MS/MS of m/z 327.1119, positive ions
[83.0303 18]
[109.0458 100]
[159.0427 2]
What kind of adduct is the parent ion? [M+H]+. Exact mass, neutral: 326.1042. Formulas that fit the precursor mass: C16H14F4N2O (+1.2 ppm), C14H19F4O2P (-3.9 ppm), C15H19ClF4O (-4.4 ppm), C11H17F3N4O2S (+6.7 ppm), C20H19ClO2 (-8.4 ppm); 64 CHNOPSFCl formulas within 10 ppm. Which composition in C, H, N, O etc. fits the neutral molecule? C16H14F4N2O. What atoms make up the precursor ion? C16H15F4N2O+. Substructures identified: urea, benzene ring, trifluoromethyl, aryl fluoride. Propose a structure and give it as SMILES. O=C(NCc1ccccc1F)NC(c1ccccc1)C(F)(F)F. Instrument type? Bruker timsTOF Pro 2. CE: 60 eV. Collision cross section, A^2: 165.0.
